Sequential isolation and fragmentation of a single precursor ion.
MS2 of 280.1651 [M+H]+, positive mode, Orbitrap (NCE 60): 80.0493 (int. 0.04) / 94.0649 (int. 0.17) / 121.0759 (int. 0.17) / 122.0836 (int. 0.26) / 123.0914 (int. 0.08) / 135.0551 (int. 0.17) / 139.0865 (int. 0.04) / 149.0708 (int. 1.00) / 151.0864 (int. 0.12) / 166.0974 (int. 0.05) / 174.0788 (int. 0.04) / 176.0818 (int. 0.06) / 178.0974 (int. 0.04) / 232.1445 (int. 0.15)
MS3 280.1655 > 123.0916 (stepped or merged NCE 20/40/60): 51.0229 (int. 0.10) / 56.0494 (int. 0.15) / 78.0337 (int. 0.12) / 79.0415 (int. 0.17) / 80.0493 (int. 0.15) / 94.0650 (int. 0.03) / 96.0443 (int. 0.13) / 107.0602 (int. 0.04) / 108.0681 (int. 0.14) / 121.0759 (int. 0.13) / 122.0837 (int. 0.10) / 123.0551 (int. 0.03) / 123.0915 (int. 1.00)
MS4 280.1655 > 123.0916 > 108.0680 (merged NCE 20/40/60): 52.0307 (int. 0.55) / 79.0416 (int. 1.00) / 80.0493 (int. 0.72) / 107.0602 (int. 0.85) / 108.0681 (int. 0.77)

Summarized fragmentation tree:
C14H22N3O3+ -(C7H11NO3)-> C7H11N2+ -(CH3)-> C6H8N2+
Elemental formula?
C14H21N3O3
Deduced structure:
CN(C)c1ccc(C(=O)NCC2(O)CCOCC2)cn1
